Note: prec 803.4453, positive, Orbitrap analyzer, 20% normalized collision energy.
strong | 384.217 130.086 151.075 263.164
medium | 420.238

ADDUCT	[M+H]+
FORMULA	C46H62N2O10
FRAGMENTS	420.238 C23H34NO6+, 384.217 C23H30NO4+, 263.164 C16H23O3+, 151.075 C9H11O2+, 130.086 C6H12NO2+
SMILES	c1cc(CCC(OC(=O)C2CCCCN2C(=O)C(c2cc(OC)c(OC)c(OC)c2)C2CCCCC2)c2cccc(OCCN3CCOCC3)c2)cc(OC)c1OC
NAME	SAFit2
